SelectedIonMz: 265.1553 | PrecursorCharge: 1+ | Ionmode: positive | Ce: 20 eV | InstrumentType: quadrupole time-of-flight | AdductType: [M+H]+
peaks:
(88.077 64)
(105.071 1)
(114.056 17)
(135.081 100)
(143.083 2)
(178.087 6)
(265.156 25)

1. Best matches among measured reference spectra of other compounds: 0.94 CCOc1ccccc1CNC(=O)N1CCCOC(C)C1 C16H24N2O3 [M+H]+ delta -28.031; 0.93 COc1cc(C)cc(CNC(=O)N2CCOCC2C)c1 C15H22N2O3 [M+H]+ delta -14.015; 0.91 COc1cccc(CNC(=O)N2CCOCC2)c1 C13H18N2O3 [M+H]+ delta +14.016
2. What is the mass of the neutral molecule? 264.1474
3. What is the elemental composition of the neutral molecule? C14H20N2O3
4. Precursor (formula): C14H21N2O3+
5. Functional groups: methoxy; urea; benzene ring; morpholine
6. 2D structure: N(Cc1cc(C)cc(OC)c1)C(=O)N1CCOCC1
